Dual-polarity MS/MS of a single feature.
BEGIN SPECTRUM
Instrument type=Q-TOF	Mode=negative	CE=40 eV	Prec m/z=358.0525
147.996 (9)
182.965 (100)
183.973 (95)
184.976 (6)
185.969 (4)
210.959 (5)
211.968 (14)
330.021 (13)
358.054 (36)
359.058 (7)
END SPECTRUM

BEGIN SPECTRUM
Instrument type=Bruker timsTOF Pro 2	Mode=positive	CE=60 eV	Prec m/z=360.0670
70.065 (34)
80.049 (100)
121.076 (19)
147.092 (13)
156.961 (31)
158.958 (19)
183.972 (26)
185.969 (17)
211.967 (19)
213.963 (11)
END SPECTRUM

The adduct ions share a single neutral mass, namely 359.0598 from 358.0525 as [M-H]-; 359.0597 from 360.0670 as [M+H]+.
Which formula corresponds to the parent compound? C18H15Cl2N3O
Fragmentation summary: from the [M+H]+ precursor, 211.967 C9H4Cl2NO+; 183.972 C8H4Cl2N+; 121.076 C7H9N2+; 80.049 C5H6N+; 70.065 C4H8N+
Give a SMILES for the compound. O=C(c1cc2c(Cl)c(Cl)ccc2[nH]1)N1CCCC1c1ccncc1
